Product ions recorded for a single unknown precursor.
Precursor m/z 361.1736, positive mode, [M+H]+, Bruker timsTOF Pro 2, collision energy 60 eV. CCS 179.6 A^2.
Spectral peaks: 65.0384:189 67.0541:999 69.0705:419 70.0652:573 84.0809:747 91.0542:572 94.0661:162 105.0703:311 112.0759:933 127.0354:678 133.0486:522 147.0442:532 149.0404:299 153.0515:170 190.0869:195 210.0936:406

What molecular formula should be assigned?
C17H23F3N2O3
Canonical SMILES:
CN(CC(O)COc1ccccc1C(F)(F)F)C(=O)C1CCC(N)C1
